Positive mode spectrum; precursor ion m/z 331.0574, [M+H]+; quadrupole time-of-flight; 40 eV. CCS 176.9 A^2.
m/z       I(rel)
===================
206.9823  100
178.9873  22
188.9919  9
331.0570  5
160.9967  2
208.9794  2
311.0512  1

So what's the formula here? C13H10ClF3N4O. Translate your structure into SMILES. FC(F)(F)c1cc(Cl)cc(C(=O)N2CCn3cnnc3C2)c1.
